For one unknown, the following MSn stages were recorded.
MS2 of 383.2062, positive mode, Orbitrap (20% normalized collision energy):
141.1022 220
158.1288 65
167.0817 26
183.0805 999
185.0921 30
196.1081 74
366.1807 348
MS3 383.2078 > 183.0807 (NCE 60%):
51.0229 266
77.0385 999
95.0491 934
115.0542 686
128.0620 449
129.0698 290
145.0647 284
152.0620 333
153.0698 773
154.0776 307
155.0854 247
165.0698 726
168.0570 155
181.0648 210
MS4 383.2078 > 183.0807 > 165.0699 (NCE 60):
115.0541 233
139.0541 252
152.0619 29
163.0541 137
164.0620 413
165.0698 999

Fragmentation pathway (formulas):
C21H27N4O3+ -(C8H16N4O2)-> C13H11O+ -(H2O)-> C13H9+
{"adduct": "[M+H]+", "formula": "C21H26N4O3", "name": "3-[(carbamoylamino)methyl]-N-[(2-phenoxyphenyl)methyl]piperidine-1-carboxamide", "smiles": "NC(=O)NCC1CCCN(C(=O)NCc2ccccc2Oc2ccccc2)C1"}
